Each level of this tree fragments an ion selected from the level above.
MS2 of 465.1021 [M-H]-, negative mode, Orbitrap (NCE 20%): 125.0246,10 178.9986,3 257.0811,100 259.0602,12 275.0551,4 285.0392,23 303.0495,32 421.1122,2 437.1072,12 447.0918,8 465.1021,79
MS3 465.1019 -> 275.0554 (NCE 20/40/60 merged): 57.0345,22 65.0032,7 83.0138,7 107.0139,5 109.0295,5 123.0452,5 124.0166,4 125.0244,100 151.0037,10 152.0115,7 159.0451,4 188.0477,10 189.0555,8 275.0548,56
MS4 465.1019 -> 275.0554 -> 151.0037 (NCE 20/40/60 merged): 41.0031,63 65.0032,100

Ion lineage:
C21H21O12- -(C7H10O6)-> C14H11O6- -(C7H8O2)-> C7H3O4-
- Formula: C21H22O12
- Enter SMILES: O=C1c2c(O)cc(O)cc2OC(c2ccc(O)c(OC3OC(CO)C(O)C(O)C3O)c2)C1O
